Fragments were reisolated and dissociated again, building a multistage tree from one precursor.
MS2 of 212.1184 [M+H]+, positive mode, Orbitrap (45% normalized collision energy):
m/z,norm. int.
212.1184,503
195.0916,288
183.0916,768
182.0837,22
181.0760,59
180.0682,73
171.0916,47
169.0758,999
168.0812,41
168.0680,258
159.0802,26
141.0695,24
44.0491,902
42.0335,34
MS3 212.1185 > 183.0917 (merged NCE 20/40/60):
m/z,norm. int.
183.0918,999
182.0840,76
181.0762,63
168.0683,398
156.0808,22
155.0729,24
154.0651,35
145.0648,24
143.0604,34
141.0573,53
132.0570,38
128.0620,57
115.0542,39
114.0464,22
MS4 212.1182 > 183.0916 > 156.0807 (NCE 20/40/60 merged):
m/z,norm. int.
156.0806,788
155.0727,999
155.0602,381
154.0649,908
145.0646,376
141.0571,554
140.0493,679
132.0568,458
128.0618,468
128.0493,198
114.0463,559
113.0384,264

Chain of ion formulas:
C13H14N3+ -(CH3N)-> C12H11N2+ -(CHN)-> C11H10N+
- Formula: C13H13N3
- Assigned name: Varenicline
- Structure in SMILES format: c1cnc2cc3c(cc2n1)C1CNCC3C1
